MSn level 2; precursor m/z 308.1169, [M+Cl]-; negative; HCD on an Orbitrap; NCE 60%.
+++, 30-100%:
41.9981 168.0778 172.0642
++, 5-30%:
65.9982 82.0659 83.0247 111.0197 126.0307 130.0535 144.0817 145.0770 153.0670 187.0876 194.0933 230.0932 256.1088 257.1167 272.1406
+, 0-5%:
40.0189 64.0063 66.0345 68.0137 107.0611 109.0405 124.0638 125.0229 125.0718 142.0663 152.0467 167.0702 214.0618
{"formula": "C15H19N3O2", "name": "Mavacamten", "smiles": "CC(Nc1cc(=O)n(C(C)C)c(=O)[nH]1)c1ccccc1"}
